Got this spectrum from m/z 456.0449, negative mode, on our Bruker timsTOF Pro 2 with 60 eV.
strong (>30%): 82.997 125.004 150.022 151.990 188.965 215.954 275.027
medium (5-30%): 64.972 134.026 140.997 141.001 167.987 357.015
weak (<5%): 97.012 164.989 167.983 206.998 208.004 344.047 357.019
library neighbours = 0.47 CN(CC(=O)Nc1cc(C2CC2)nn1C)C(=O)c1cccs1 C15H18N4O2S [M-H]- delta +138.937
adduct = [M-H]-
formula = C18H20ClN3O5S2
groups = amide, sulfonamide, benzene ring, morpholine, thiophene, aryl chloride
smiles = CN(CC(=O)Nc1ccc(Cl)c(S(=O)(=O)N2CCOCC2)c1)C(=O)c1cccs1
